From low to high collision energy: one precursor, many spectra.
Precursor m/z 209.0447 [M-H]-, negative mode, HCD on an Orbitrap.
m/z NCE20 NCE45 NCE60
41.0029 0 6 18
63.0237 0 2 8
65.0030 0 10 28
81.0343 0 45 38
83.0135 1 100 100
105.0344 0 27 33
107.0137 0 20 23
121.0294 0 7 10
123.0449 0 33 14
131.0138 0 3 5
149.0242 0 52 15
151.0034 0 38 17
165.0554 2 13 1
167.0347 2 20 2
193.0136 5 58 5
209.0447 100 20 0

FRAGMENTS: 193.0136 C9H5O5-; 167.0347 C8H7O4-; 165.0554 C9H9O3-; 151.0034 C7H3O4-; 149.0242 C8H5O3-; 123.0449 C7H7O2-; 121.0294 C7H5O2-; 107.0137 C6H3O2-
FORMULA: C10H10O5
NP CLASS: Polyketides; Phloroglucinols
SMILES: CC(=O)c1c(O)cc(O)c(C(C)=O)c1O
NAME: 2,4-Diacetylphloroglucinol
MAIN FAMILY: Pseudomonadaceae
